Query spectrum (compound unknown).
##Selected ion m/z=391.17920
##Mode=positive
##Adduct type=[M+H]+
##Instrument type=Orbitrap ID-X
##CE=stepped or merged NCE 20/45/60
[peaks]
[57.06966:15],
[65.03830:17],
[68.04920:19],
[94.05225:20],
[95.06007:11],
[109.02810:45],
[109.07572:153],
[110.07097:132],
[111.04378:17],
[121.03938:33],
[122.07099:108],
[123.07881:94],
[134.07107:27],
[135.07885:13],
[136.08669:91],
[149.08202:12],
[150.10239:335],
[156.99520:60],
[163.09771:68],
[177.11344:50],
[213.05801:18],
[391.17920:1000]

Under [M+H]+, neutral M equals 391.17920 - 1.0073 = 390.1719 Da.
55 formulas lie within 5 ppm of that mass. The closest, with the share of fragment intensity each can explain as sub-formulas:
C13H27N8O2PS +1.0 ppm, 94%
C16H24F2N4O5 +1.1 ppm, 96%
C19H26N4O3S -1.6 ppm, 100%
Looks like C19H26N4O3S is the answer: fragments fit, -1.6 ppm, RDBE 9.
Taking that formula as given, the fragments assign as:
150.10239 C8H12N3+, loss of C11H15NO3S
136.08669 C7H10N3+, loss of C12H17NO3S
123.07881 C6H9N3+, loss of C13H18NO3S
122.07099 C6H8N3+, loss of C13H19NO3S
110.07097 C5H8N3+, loss of C14H19NO3S
Likely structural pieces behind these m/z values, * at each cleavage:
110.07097 *N(*)c1ncncc1C
Conclusion: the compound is CCCCOc1ccc(S(=O)(=O)N2CCN(c3ncncc3C)CC2)cc1, formula C19H26N4O3S.
